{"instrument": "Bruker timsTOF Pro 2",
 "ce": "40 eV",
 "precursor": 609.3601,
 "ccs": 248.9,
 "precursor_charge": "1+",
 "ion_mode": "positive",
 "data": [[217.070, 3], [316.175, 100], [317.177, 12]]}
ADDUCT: [2M+Na]+
NEUTRAL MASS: 293.1852
FORMULA: C14H23N5O2
PRECURSOR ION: C28H46N10NaO4+
SMILES: CC1(C)CCN(C(=O)NCc2nnc(C3CCCO3)[nH]2)C1
